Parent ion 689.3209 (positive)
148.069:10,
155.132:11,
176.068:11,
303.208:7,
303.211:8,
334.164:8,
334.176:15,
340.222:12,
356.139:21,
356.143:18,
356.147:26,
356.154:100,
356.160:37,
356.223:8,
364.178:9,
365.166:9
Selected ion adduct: [2M+Na]+. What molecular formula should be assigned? C18H21F2N3O. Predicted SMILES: CC(C)C(NC(=O)N(C)Cc1ccncc1)c1ccc(F)cc1F. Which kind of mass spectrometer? Bruker timsTOF Pro 2. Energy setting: 20/40/60 eV combined. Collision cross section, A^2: 248.7.
